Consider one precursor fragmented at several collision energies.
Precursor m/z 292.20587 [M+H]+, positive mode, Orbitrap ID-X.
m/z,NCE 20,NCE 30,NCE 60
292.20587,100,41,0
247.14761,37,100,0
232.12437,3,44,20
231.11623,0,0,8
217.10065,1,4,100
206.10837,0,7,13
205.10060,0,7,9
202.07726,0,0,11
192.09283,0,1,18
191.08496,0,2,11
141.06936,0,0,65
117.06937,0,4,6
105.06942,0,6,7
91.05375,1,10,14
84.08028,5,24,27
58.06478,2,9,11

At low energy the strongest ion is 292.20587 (C21H26N+), but at high energy 217.10065 (C17H13+) outgrows it.
Assign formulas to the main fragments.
247.14761 C19H19+; 232.12437 C18H16+; 217.10065 C17H13+; 206.10837 C16H14+; 202.07726 C16H10+; 192.09283 C15H12+; 191.08496 C15H11+; 141.06936 C11H9+
Chemical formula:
C21H25N
Chemical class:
Benzenoids / Anthracenes
Identify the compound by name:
Melitracen
Give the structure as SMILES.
CN(C)CCC=C1c2ccccc2C(C)(C)c2ccccc21
